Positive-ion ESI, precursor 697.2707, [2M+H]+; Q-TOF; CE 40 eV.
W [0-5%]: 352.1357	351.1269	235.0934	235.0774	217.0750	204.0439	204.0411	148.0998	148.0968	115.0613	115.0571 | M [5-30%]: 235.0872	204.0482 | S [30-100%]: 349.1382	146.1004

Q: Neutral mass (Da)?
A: 348.1308
Q: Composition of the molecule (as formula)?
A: C18H21FN2O2S
Q: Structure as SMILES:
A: CSC1CCCC1N(C)C(=O)c1c[nH]c2c(C)cc(F)cc2c1=O
